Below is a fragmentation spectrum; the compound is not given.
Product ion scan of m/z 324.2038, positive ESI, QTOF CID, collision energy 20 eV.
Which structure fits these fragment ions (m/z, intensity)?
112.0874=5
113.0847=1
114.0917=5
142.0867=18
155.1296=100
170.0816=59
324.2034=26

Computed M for [M+H]+: 324.2038 - 1.0073 = 323.1965
A 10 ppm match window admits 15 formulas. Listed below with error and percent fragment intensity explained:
C15H25N5O3 +2.4 ppm, 100%
C13H27F2N5S +3.1 ppm, 89%
C10H26ClN9O +5.1 ppm, 100%
C13H22FN9 -5.2 ppm, 89%
C9H26N9O2P +5.6 ppm, 100%
Tied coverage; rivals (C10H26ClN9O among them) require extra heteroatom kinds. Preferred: C15H25N5O3, +2.4 ppm, RDBE 6.
Explaining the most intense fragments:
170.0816 C8H12NO3+, loss of C7H14N4
155.1296 C7H15N4+, loss of C8H11NO3
142.0867 C7H12NO2+, loss of C8H14N4O
114.0917 C6H12NO+, loss of C9H14N4O2
112.0874 C5H10N3+, loss of C10H16N2O3
Fragment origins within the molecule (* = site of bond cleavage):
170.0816 *C(=O)CN1CCCCC(O)C1=O
155.1296 *N(C)Cc1nncn1C(C)C
142.0867 *CN1CCCCC(O)C1=O
112.0874 *c1nncn1C(C)C
It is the C15H25N5O3 compound drawn as C1(O)CCCCN(CC(=O)N(C)Cc2nncn2C(C)C)C1=O.
